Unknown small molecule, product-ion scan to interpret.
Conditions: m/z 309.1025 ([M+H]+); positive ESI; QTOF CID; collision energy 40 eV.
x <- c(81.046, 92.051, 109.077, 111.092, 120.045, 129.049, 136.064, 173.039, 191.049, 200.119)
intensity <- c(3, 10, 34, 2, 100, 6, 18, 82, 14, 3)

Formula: C13H16N4O3S
Smiles: NC(=O)c1ccc(NS(=O)(=O)c2cn(CC)c(C)n2)cc1
